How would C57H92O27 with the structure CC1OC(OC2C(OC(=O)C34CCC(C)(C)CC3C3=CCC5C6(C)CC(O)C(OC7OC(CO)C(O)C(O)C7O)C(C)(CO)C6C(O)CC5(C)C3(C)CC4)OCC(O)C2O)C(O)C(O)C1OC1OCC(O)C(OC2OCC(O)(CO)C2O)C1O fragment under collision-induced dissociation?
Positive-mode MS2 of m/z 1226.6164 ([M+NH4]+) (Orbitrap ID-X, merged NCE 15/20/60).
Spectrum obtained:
85.028 35 C4H5O2+
97.028 43 C5H5O2+
115.039 32 C5H7O3+
122.081 75
259.169 100
279.108 69 C11H19O8+
451.321 57
469.332 87
